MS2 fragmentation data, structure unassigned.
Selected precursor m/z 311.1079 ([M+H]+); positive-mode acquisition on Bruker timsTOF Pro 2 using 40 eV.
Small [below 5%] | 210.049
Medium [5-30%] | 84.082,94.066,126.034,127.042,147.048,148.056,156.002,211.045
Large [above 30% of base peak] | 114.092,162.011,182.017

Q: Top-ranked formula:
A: C14H16ClFN4O
Q: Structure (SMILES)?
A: OC1CCN(Cc2cn(-c3ccc(Cl)cc3F)nn2)CC1
